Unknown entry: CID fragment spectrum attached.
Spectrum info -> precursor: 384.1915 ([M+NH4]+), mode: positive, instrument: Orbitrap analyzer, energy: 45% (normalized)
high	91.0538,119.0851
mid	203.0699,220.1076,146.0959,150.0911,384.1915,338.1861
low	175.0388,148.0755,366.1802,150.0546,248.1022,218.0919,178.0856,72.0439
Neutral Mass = 366.1580
Precursor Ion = C21H26N3O4+
Fragments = 203.0699 C12H11O3+, 175.0388 C10H7O3+, 150.0911 C9H12NO+, 148.0755 C9H10NO+, 119.0851 C9H11+, 91.0538 C7H7+
Formula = C21H22N2O4
Rdbe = 12
Class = Benzene and substituted derivatives / Anilides
Groups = amide; benzene ring; furan
Name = 5-ETHOXY-2-METHYL-N-[4-(N-METHYLACETAMIDO)PHENYL]-1-BENZOFURAN-3-CARBOXAMIDE
Smiles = CCOc1ccc2oc(C)c(C(=O)Nc3ccc(N(C)C(C)=O)cc3)c2c1
